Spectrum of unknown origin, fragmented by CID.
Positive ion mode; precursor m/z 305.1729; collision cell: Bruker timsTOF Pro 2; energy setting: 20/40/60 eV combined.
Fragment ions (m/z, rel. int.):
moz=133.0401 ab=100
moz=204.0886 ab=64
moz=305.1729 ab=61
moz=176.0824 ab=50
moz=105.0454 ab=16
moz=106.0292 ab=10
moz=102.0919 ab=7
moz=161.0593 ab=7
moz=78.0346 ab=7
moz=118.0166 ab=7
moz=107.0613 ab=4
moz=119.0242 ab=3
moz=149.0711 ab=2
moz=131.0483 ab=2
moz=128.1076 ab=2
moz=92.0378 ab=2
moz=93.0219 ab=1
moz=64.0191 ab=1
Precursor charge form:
[M+H]+
Q: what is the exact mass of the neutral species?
304.1648
Proposed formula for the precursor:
C14H21N6O2+
Give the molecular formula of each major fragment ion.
204.0886 C9H10N5O+; 107.0613 C6H7N2+; 105.0454 C6H5N2+; 102.0919 C5H12NO+
How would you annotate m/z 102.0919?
C5H12NO+
Interpret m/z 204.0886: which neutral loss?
C5H11NO
Top-ranked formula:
C14H20N6O2
RDBE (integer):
8
Q: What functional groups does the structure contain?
amide, tertiary amine, pyridine
Structure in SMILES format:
n1nn(C)c2ncc(C(=O)NCCN3CCCOCC3)cc12
Proper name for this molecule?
3-methyl-N-[2-(1,4-oxazepan-4-yl)ethyl]-3H-[1,2,3]triazolo[4,5-b]pyridine-6-carboxamide
